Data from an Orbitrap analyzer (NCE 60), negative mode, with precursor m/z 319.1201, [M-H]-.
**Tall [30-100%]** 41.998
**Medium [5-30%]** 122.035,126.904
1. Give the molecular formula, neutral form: C18H16N4O2
2. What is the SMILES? O=C(NCCNC(=O)c1cnccn1)c1ccc2ccccc2c1
